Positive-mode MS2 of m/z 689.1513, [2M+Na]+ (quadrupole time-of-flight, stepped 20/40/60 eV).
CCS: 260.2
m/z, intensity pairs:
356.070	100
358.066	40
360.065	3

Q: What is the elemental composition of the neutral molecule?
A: C14H20ClNO4S
